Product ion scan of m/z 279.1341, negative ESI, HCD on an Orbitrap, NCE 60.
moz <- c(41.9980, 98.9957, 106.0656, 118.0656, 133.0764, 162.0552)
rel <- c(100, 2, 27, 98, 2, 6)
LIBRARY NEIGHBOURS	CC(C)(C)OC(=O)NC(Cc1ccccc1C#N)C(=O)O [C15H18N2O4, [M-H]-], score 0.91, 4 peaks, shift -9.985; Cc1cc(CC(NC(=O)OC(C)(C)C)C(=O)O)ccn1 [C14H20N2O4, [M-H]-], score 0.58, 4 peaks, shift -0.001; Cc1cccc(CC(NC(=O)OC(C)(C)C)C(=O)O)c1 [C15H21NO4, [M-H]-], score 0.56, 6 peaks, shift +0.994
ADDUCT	[M-H]-
NEUTRAL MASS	280.1423
FORMULA	C14H20N2O4
SMILES	CC(C)(C)OC(=O)NC(Cc1cccc(N)c1)C(=O)O
